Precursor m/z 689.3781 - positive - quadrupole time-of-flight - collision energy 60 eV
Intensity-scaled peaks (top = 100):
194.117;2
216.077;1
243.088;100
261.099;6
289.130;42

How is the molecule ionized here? [2M+H]+. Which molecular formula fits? C18H24N4O3. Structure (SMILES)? CCOC(=O)c1cccc(N(CC)C(=O)c2ncn(C(C)(C)C)n2)c1.
